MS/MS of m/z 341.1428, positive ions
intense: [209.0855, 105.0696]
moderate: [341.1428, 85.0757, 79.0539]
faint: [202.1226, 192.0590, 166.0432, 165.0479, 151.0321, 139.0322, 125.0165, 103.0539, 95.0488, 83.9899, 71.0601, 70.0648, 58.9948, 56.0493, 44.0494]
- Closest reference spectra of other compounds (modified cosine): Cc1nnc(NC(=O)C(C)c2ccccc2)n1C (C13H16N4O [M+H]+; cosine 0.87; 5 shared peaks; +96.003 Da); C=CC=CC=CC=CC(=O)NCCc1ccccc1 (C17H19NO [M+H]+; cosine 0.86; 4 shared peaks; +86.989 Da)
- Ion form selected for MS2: [M+H]+
- Formulas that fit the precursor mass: C10H21F5N4OS (-0.3 ppm), C18H20N4OS (-0.8 ppm), C15H18F2N4O3 (+2.4 ppm), C14H23ClF2N2O3 (-2.9 ppm); 31 CHNOPSFCl formulas within 5 ppm
- Top-ranked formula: C18H20N4OS
- Parent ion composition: C18H21N4OS+
- Can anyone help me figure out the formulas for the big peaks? 209.0855 C9H13N4S+; 105.0696 C8H9+; 85.0757 C4H9N2+
- Which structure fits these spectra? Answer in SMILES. Cc1ccc(CC(=O)N2CCN(c3snc(C)c3C#N)CC2)cc1
- Which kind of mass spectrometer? Orbitrap ID-X
- CE: merged NCE 20/30/60
